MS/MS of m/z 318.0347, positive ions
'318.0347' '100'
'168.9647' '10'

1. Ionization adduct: [M+H]+
2. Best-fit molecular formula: C13H12BrN5
3. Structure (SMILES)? Cn1ncc2c(NCc3cccc(Br)c3)ncnc21
4. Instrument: Orbitrap ID-X
5. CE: NCE 15%
